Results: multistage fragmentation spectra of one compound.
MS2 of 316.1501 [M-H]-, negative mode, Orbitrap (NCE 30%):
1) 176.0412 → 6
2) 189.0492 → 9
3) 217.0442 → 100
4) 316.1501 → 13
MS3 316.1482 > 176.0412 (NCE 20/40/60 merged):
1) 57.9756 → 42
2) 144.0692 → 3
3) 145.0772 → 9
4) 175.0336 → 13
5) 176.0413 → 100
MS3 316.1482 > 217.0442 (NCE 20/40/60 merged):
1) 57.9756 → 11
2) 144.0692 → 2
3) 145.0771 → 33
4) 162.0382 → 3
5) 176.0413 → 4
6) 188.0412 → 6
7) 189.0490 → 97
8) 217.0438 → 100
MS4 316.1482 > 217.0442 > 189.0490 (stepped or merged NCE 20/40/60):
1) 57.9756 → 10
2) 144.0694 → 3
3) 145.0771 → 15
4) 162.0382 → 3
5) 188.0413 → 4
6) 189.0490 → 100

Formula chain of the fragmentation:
C17H22N3OS- -(C8H14NO)-> C9H8N2S-
C17H22N3OS- -(C6H13N)-> C11H9N2OS- -(CO)-> C10H9N2S-
Q: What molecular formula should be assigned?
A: C17H23N3OS
Q: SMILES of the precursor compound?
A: Cc1cc2nc(SCC(=O)N3CCCCCC3)[nH]c2cc1C
